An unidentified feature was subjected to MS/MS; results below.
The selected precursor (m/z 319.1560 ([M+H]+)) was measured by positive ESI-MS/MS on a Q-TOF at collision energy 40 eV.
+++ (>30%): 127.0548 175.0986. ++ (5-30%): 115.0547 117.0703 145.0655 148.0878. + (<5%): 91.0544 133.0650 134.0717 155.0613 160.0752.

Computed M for [M+H]+: 319.1560 - 1.0073 = 318.1487
Against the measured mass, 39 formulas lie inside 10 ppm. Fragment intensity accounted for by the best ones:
C16H19FN4O2 -1.5 ppm, 100%
C19H18N4O +2.1 ppm, 100%
C12H15FN10 +6.9 ppm, 100%
Spectrum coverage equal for C19H18N4O and C12H15FN10. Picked C19H18N4O, +2.1 ppm, RDBE 13.
Explained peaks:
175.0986 C9H11N4+, loss of C10H8O
145.0655 C10H9O+, loss of C9H10N4
127.0548 C10H7+, loss of C9H12N4O
117.0703 C9H9+, loss of C10H10N4O
115.0547 C9H7+, loss of C10H12N4O
Taken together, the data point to Cn1cnnc1-c1ccccc1NC(=O)C1CC1c1ccccc1 (C19H18N4O).
